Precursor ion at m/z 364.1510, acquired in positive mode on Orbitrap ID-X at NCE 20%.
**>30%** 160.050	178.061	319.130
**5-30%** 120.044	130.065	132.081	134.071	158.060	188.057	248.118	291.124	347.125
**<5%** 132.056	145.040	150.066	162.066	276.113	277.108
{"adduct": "[M+H]+", "neutral_mass": "363.1444", "precursor_ion": "C18H18N7O2+", "fragments": "347.125 C18H15N6O2+; 319.130 C17H15N6O+; 188.057 C8H6N5O+", "neutral_losses": "H3N (ammonia) to 347.125; CH3NO (formamide (or NH3 + CO)) to 319.130", "formula": "C18H17N7O2", "rdbe": "14", "groups": "amide; aniline nitrogen; benzene ring", "smiles": "NC(=O)C1Cc2ccccc2CN1C(=O)c1cccc(-n2nnnc2N)c1"}
